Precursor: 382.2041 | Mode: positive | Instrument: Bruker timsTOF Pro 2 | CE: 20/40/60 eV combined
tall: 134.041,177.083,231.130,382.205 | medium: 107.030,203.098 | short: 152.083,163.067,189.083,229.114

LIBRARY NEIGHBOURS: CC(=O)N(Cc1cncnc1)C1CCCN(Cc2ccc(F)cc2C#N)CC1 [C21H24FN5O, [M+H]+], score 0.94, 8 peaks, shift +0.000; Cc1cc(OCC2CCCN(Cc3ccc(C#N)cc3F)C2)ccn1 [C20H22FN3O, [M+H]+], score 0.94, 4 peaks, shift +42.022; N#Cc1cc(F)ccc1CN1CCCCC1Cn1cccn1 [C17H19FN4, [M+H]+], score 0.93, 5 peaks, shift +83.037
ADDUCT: [M+H]+
FORMULA: C21H24FN5O
FRAGMENTS: 231.130 C14H16FN2+; 203.098 C12H12FN2+; 177.083 C10H10FN2+; 134.041 C8H5FN+; 107.030 C7H4F+
NAME: N-{1-[(5-cyano-2-fluorophenyl)methyl]azepan-4-yl}-N-[(pyrimidin-5-yl)methyl]acetamide
SMILES: CC(=O)N(Cc1cncnc1)C1CCCN(Cc2cc(C#N)ccc2F)CC1
